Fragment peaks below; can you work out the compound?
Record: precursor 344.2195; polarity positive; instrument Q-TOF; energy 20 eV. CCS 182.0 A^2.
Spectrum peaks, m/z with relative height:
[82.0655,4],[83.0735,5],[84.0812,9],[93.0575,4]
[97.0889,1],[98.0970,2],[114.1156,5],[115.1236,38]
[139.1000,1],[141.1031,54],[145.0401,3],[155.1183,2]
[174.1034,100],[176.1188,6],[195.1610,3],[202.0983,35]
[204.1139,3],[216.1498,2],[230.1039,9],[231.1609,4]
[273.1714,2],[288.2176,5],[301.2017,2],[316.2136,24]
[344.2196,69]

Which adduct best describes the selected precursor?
[M+H]+
Predicted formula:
C17H25N7O
Tentative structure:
CCC(Nc1nnnn1-c1ccccc1)C(=O)N1CCC(CNC)C1
